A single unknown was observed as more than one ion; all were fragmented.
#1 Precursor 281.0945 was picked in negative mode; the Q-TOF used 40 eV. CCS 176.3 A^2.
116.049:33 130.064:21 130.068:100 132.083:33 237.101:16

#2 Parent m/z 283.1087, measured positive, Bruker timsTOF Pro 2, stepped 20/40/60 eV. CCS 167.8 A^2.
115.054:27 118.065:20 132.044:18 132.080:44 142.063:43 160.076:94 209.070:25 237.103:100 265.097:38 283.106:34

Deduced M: 282.1018 from 281.0945 as [M-H]-, 282.1014 from 283.1087 as [M+H]+.
FORMULA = C16H14N2O3
FRAGMENTS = from the [M-H]- precursor, 132.083 C9H10N-, 130.068 C9H8N-
NAME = 5-(2-methyl-2,3-dihydro-1H-indole-1-carbonyl)pyridine-2-carboxylic acid
SMILES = CC1Cc2ccccc2N1C(=O)c1ccc(C(=O)O)nc1
